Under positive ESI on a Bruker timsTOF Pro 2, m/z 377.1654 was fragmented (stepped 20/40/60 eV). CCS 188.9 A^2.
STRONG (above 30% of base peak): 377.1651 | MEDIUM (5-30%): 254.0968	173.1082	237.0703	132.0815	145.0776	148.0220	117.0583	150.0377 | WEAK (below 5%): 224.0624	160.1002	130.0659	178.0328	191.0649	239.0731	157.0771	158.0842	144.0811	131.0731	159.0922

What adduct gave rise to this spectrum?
[M+H]+
Molecular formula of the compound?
C18H24N4O3S
Structure, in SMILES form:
NS(=O)(=O)c1ccccc1N1CCN(Cc2noc3c2CCCC3)CC1
Substance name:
2-{4-[(4,5,6,7-tetrahydro-1,2-benzoxazol-3-yl)methyl]piperazin-1-yl}benzene-1-sulfonamide
